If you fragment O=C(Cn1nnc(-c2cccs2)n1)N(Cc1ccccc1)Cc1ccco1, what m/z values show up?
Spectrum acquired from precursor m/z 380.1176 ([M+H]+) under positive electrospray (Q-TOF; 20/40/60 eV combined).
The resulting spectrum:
[81.0340, 814](C5H5O+) [91.0548, 999](C7H7+) [120.0815, 276](C8H10N+) [132.0818, 55](C9H10N+) [171.0811, 58](C12H11O+) [261.0578, 115]
[352.1124, 118] [380.1190, 188](C19H18N5O2S+)
